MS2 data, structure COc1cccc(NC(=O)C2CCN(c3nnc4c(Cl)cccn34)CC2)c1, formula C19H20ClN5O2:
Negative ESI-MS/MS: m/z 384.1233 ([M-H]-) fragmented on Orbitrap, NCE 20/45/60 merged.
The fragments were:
+++ [30-100%]: [107.0375 122.0608 167.0125 261.0534 384.1223]
